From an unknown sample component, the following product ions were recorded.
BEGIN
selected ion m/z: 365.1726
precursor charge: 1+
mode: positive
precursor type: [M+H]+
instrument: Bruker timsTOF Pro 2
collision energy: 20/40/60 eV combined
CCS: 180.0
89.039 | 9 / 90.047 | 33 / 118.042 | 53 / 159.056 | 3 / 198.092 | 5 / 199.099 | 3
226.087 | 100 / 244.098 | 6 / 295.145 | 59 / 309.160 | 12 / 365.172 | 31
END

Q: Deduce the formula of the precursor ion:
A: C19H21N6O2+
Q: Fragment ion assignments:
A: 295.145 C18H19N2O2+, 226.087 C14H12NO2+, 90.047 C7H6+
Q: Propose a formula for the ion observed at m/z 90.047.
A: C7H6+
Q: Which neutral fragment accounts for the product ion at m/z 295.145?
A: CH2N4
Q: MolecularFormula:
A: C19H20N6O2
Q: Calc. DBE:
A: 13
Q: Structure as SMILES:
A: Cc1ccc(OCc2cccc(C(=O)N3CCCC3c3nnn[nH]3)c2)cn1
